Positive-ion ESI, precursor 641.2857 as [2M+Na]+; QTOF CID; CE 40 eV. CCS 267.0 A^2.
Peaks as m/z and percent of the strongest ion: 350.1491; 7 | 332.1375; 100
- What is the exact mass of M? 309.1477
- Based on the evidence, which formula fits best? C18H19N3O2
